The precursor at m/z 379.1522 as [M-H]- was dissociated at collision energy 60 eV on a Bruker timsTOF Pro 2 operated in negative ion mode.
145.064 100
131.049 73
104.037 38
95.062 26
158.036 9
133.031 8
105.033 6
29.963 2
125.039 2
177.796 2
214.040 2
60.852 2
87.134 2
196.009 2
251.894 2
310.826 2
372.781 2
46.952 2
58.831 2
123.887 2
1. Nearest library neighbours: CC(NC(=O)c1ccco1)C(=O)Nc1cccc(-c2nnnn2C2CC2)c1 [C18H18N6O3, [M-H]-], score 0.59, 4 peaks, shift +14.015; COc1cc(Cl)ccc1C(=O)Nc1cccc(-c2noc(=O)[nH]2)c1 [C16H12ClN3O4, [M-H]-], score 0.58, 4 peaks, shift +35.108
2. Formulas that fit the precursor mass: C19H20N6O3 (-0.6 ppm), C24H25FOS (-4.0 ppm), C13H25ClN6O5 (+5.2 ppm), C16H24N6O3S (-9.4 ppm), C14H25F5N2O2S (+10.0 ppm); 104 CHNOPSFCl formulas within 10 ppm
3. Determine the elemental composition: C19H20N6O3
4. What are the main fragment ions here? 133.031 C8H5O2-, 105.033 C7H5O-
5. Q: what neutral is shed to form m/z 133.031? C11H14N6O
6. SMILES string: c1cccc(OCC(=O)N(C)C)c1C(=O)Nc1cccc(-n2nnnc2C)c1
